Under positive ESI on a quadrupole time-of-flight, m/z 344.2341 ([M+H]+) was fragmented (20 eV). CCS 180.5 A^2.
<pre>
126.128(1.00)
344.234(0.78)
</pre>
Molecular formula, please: C20H29N3O2
Resolved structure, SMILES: CC(=O)Nc1cccc2c1CCN(C(=O)C(C)N1CCCCCC1)C2
